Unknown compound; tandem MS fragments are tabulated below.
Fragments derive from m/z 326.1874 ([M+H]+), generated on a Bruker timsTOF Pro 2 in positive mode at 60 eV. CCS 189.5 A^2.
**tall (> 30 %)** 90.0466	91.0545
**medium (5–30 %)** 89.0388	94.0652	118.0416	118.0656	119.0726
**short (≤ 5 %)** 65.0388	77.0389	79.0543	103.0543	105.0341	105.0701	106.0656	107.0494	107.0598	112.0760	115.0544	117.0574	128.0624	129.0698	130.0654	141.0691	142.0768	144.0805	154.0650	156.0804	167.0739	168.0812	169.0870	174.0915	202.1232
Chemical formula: C19H23N3O2. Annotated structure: Cc1cc(C)n(Cc2ccc(C(=O)N3CC(O)C4(CC4)C3)cc2)n1.
